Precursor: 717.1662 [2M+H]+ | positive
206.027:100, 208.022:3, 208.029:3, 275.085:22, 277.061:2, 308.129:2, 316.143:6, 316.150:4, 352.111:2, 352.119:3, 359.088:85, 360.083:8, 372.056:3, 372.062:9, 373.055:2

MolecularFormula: C18H18N2O2S2
Fragment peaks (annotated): 359.088 C18H19N2O2S2+, 275.085 C14H15N2O2S+, 206.027 C10H8NO2S+
Best-matching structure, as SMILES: O=C1CCSc2ccc(C(=O)N3CCCC3c3cccs3)cc2N1
MS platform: Bruker timsTOF Pro 2
CE: 20/40/60 eV combined
Collision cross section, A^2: 252.1
